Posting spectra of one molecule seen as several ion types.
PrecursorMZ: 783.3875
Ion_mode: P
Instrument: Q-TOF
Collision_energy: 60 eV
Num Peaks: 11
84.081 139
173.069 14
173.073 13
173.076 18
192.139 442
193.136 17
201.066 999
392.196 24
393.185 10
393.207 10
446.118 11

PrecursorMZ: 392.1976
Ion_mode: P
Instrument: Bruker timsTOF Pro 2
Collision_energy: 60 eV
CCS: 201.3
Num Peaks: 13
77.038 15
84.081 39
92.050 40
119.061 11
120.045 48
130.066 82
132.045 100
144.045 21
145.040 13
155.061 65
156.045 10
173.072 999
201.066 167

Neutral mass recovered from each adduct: 391.1901 from 783.3875 as [2M+H]+, 391.1903 from 392.1976 as [M+H]+.
formula: C23H25N3O3
fragments: from the [M+H]+ precursor, 201.066 C11H9N2O2+; 173.072 C10H9N2O+; 155.061 C10H7N2+; 120.045 C7H6NO+; 92.050 C6H6N+
smiles: c1cccc2nc(CCC(=O)N3CCC(Oc4ccc(C)cc4)CC3)[nH]c(=O)c12
